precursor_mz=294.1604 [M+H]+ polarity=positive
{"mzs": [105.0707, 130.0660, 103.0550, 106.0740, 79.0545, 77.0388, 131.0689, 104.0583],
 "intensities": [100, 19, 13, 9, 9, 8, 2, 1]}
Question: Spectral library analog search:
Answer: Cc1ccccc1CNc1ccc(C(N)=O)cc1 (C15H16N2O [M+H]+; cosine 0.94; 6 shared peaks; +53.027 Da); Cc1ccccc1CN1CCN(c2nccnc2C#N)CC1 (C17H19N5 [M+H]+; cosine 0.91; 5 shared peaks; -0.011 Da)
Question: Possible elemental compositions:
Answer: C10H21ClFN7 (+0.1 ppm), C18H19N3O (+1.1 ppm), C8H17F2N9O (+2.4 ppm), C10H23N5O3S (+3.3 ppm); 16 CHNOPSFCl formulas within 10 ppm
Question: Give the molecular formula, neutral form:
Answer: C18H19N3O
Question: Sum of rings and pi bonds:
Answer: 11
Question: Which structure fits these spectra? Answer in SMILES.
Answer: CC(NC(=O)NC(C)c1ccc(C#N)cc1)c1ccccc1
Question: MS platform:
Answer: Bruker timsTOF Pro 2
Question: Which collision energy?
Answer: 40 eV
Question: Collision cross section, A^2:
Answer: 173.1
